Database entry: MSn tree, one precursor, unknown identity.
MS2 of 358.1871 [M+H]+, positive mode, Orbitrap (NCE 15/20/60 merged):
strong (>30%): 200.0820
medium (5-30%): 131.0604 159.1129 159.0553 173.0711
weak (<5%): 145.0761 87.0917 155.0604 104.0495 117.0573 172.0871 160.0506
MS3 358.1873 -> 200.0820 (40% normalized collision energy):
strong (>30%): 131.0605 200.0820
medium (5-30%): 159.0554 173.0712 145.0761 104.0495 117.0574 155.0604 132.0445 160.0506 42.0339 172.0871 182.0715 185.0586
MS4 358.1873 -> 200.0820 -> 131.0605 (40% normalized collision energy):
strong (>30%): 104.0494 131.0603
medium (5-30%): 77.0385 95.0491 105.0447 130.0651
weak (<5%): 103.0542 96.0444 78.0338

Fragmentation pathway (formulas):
C18H24N5O3+ -(C7H14N2O2)-> C11H10N3O+ -(C3H3NO)-> C8H7N2+
formula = C18H23N5O3
smiles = Cc1ccn(-c2ccccc2NC(=O)N2CCN(C(=O)C(C)O)CC2)n1
